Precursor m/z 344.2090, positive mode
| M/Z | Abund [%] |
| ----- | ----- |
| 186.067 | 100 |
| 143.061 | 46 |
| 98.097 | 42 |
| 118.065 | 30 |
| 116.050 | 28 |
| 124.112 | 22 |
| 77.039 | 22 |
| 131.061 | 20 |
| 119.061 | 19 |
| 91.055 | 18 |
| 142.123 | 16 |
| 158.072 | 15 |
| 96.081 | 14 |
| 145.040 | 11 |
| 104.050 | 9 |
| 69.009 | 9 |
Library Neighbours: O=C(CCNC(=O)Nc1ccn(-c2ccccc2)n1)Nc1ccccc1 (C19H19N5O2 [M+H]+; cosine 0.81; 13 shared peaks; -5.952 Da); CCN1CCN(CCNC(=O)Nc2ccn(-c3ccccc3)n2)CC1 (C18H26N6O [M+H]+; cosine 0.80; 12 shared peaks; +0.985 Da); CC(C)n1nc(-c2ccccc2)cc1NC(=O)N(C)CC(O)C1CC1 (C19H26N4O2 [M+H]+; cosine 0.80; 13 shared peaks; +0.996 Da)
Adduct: [M+H]+
Candidate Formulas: C12H31Cl2N7 (-0.2 ppm), C18H25N5O2 (+2.6 ppm), C14H31ClFN3O3 (-6.0 ppm), C23H25N3 (-9.1 ppm); 28 CHNOPSFCl formulas within 10 ppm
Formula: C18H25N5O2
Precursor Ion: C18H26N5O2+
Fragments: 186.067 C10H8N3O+, 143.061 C9H7N2+, 124.112 C8H14N+, 98.097 C6H12N+, 77.039 C6H5+
Diagnostic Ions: 77.039 = phenyl
Smiles: O=C(NCC(O)CN1CCCCC1)Nc1ccn(-c2ccccc2)n1
Instrument: Bruker timsTOF Pro 2
Collision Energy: 60 eV
Ccs: 187.7
